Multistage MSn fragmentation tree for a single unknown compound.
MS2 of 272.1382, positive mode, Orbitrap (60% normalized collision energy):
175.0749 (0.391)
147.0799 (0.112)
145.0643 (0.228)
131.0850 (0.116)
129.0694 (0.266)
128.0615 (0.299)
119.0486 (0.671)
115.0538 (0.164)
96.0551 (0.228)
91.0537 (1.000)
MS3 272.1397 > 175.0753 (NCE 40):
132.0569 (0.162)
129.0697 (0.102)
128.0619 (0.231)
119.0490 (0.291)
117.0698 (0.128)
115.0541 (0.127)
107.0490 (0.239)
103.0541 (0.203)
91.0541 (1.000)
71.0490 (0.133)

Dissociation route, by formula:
C15H18N3O2+ -(C4H7N3)-> C11H11O2+
How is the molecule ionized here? [M+H]+
Deduce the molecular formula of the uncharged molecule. C15H17N3O2
Which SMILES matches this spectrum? c1(NC(=O)c2cccc(C3CCOC3)c2)cnn(C)c1
